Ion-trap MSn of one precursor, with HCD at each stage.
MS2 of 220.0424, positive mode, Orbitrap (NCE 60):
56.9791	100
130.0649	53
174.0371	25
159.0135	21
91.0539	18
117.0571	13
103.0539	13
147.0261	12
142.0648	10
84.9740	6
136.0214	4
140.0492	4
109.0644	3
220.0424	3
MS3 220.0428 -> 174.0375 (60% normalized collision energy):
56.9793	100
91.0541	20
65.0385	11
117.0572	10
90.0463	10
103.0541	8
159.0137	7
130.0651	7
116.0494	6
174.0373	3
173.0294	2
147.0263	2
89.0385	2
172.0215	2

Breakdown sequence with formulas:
C11H10NO2S+ -(CH2O2)-> C10H8NS+
ADDUCT	[M+H]+
FORMULA	C11H9NO2S
SMILES	Cc1ccc(-c2nc(C(=O)O)cs2)cc1
